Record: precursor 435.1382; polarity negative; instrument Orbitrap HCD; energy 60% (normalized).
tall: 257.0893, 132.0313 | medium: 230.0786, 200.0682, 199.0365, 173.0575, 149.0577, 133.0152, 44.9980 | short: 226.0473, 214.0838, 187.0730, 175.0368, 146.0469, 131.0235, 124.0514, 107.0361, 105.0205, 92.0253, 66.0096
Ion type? [M+HCOO]-
If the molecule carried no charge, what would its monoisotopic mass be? 390.1400
What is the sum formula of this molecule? C15H18N8O5
Fragmentation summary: 132.0313 C5H2N5-
Structural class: Nucleosides, nucleotides, and analogues / Purine nucleosides
SMILES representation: C1(O)C(CO)OC(n2cnc3c(N)nc(-n4cc(C(=O)NC)cn4)nc32)C1O
Library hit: Regadenoson
